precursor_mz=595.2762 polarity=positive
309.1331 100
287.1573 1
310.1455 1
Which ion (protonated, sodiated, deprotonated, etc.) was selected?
[2M+Na]+
What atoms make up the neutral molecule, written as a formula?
C15H18N4O2
Fragmentation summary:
309.1331 C15H18N4NaO2+
Instrument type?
Bruker timsTOF Pro 2
Collision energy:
20 eV
CCS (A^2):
242.9
